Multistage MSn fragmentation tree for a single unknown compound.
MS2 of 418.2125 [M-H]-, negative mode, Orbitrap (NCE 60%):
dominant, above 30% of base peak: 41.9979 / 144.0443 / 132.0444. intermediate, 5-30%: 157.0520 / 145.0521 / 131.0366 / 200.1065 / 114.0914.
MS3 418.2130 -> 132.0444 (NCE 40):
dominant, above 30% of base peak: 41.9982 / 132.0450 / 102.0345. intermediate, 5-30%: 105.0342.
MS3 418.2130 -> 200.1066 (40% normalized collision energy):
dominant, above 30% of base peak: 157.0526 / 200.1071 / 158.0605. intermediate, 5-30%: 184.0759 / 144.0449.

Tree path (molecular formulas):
C25H28N3O3- -(C12H14N2O2)-> C13H14NO-
FORMULA	C25H29N3O3
CLASS	Carboxylic acids and derivatives
SMILES	COc1ccc2[nH]cc(CCNC(=O)C(CC(C)C)N3Cc4ccccc4C3=O)c2c1
NAME	EiM08-27871
